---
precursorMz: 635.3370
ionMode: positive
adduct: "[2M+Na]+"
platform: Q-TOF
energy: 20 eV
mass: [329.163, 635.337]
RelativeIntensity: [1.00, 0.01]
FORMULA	C20H22N2O
PRECURSOR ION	C40H44N4NaO2+
RDBE	11
